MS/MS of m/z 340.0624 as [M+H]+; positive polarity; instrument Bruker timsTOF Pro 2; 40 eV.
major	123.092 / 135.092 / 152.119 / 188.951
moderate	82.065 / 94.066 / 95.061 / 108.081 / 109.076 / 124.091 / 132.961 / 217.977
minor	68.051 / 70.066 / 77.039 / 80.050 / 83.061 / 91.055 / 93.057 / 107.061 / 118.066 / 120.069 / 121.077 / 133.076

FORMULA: C15H15Cl2N3O2
SMILES: Cn1cc(C2CCN(C(=O)c3c(O)cc(Cl)cc3Cl)C2)cn1
NAME: 3,5-dichloro-2-[3-(1-methyl-1H-pyrazol-4-yl)pyrrolidine-1-carbonyl]phenol
